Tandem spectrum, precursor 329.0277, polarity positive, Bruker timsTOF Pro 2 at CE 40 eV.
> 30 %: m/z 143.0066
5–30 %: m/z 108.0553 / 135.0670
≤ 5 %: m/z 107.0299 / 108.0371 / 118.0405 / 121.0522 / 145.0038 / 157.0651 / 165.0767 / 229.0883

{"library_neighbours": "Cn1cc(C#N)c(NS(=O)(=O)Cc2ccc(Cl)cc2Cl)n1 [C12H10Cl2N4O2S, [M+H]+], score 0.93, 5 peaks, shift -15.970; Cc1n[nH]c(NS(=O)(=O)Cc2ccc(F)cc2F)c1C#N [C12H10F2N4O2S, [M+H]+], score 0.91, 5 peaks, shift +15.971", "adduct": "[M+H]+", "formula": "C12H10ClFN4O2S", "smiles": "Cn1cc(C#N)c(NS(=O)(=O)Cc2ccc(Cl)c(F)c2)n1"}
